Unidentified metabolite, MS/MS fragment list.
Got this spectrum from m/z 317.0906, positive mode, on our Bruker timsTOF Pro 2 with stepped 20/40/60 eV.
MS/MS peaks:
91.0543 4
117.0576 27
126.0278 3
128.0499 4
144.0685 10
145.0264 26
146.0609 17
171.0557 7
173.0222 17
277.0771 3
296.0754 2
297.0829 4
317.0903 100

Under [M+H]+, neutral M equals 317.0906 - 1.0073 = 316.0833 Da.
Accurate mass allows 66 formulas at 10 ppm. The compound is C17H11F3N2O (+3.1 ppm, 12 rings plus double bonds).
Explained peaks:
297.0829 C17H11F2N2O+, loss of hydrogen fluoride (FH)
277.0771 C17H10FN2O+, loss of F2H2
173.0222 C8H4F3O+, loss of C9H8N2
171.0557 C10H7N2O+, loss of C7H5F3
145.0264 C7H4F3+, loss of C10H8N2O
144.0685 C9H8N2+, loss of C8H4F3O
128.0499 C9H6N+, loss of C8H6F3NO
Result: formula C17H11F3N2O, SMILES N(C(=O)c1cccc(C(F)(F)F)c1)c1cnc2ccccc2c1
